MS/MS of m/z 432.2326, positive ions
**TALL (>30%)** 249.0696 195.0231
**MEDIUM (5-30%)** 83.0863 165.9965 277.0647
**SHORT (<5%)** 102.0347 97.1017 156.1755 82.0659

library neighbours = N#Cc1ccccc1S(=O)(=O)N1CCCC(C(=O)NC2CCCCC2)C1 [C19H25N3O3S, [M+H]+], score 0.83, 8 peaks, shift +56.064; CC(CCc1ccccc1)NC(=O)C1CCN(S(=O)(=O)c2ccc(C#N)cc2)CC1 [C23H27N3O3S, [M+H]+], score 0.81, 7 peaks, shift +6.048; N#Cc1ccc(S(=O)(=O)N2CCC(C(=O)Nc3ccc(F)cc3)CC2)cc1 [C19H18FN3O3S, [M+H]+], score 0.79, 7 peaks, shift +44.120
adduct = [M+H]+
formula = C23H33N3O3S
fragments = 165.9965 C7H4NO2S+; 156.1755 C10H22N+; 102.0347 C7H4N+; 97.1017 C7H13+; 83.0863 C6H11+
smiles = CC1(C)CC(NC(=O)C2CCN(S(=O)(=O)c3ccc(C#N)cc3)CC2)CC(C)(C)C1
instrument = Bruker timsTOF Pro 2
collision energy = 40 eV
ccs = 212.5
